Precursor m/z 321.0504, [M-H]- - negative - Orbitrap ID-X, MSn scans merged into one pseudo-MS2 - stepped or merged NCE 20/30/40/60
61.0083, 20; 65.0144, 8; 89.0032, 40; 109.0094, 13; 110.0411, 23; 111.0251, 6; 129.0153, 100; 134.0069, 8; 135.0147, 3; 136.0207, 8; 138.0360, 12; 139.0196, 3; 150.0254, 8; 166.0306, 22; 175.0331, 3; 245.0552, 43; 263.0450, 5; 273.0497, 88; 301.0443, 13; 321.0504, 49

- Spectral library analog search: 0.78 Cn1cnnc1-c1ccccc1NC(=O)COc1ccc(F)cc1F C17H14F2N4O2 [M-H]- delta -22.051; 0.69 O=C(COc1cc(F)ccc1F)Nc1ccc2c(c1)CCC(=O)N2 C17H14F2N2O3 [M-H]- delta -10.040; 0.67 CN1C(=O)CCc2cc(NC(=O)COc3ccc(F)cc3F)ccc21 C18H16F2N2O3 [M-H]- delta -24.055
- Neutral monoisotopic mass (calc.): 322.0588
- Formulas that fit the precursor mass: C12H16ClF5S (-1.4 ppm), C10H15FN4O3S2 (+2.2 ppm), C15H12F2N2O2S (-3.3 ppm); 50 CHNOPSFCl formulas within 5 ppm
- Elemental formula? C15H12F2N2O2S
- Molecular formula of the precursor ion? C15H11F2N2O2S-
- Structure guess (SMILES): Cc1sc(NC(=O)COc2ccc(F)cc2F)c(C#N)c1C
